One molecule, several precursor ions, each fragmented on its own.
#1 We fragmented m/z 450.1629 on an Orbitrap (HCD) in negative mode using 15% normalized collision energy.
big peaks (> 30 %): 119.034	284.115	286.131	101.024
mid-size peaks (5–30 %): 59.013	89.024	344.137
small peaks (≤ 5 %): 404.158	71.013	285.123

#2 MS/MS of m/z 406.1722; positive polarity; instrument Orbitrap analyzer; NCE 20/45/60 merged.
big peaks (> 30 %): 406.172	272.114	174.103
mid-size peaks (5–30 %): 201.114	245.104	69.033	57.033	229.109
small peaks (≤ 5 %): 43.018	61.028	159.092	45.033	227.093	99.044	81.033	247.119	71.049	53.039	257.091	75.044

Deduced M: 405.1647 from 450.1629 as [M+HCOO]-; 405.1649 from 406.1722 as [M+H]+.
Molecular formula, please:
C18H23N5O6
Write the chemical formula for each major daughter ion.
from the [M+HCOO]- precursor, 286.131 C14H16N5O2-, 284.115 C14H14N5O2-, 119.034 C4H7O4-, 101.024 C4H5O3-, 59.013 C2H3O2-
Which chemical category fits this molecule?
Organoheterocyclic compounds / Pteridines and derivatives
Resolved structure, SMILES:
Cc1cc2nc3c(=O)[nH]c(=O)nc-3n(CC(O)C(O)C(O)CO)c2cc1N(C)C
Name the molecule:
Roseoflavin
Exam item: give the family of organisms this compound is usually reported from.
Streptomycetaceae
